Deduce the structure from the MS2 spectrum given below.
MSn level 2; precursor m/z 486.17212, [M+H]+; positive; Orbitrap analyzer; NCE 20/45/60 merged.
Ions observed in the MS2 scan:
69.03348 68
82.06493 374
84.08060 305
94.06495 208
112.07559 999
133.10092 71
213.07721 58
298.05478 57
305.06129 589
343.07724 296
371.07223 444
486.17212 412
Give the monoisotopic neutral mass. 485.1630. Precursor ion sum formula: C24H26ClFN5O3+. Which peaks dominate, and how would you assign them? 112.07559 C6H10NO+, 94.06495 C6H8N+, 84.08060 C5H10N+, 82.06493 C5H8N+, 69.03348 C4H5O+. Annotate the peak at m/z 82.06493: C5H8N+. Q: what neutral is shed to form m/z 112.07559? C18H16ClFN4O2. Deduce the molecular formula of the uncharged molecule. C24H25ClFN5O3. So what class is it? Diazanaphthalenes / Benzodiazines. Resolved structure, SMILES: Fc1ccc(Nc2ncnc3cc(OC4CCOC4)c(NC(=O)C=CCN(C)C)cc23)cc1Cl. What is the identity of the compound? Afatinib.
